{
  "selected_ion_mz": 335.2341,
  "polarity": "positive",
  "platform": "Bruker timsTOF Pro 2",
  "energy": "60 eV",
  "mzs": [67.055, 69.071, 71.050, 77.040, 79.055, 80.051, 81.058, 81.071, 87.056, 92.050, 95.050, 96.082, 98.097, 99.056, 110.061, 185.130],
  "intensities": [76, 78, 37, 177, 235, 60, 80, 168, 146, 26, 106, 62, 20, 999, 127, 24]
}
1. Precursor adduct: [M+H]+
2. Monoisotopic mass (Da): 334.2256
3. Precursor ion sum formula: C19H31N2O3+
4. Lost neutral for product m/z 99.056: C15H24O2
5. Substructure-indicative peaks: 77.040 = phenyl
6. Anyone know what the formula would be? C19H30N2O3
7. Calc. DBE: 6
8. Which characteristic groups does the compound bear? alcohol; urea; benzene ring
9. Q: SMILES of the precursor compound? CC(C)(C)c1cccc(OCCNC(=O)N2CC(C(C)(C)O)C2)c1
